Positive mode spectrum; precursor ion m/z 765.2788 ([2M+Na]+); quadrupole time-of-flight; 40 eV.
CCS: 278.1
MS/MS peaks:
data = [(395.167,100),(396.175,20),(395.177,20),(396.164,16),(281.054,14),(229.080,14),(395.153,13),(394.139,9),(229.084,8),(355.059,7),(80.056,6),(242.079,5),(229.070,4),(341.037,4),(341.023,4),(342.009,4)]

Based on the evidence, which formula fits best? C20H19F2N3O2. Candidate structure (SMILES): CNC(=O)CNC(=O)CCc1c(-c2ccc(F)cc2)[nH]c2ccc(F)cc12.
